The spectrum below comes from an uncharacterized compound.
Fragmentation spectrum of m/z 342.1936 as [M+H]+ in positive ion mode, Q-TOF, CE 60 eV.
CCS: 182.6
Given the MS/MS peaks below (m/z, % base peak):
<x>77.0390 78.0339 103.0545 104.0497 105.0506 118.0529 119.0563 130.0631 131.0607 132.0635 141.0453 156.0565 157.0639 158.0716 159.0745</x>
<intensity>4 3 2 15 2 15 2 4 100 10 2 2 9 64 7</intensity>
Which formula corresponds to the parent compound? C18H23N5O2
Identify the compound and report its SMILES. CC1(C)C(NC(=O)NCc2cccnc2-n2cccn2)C2CCOC21
